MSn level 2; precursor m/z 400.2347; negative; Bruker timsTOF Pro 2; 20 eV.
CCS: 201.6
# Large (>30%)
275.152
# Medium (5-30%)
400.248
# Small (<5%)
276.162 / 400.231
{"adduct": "[M-H]-", "formula": "C21H31N5O3", "fragments": "275.152 C14H19N4O2-", "groups": "amide; urea; pyridine; pyrrolidine", "smiles": "c1ccnc(C(=O)N2CCC(NC(=O)CCCNC(=O)NC3CCCCC3)C2)c1"}
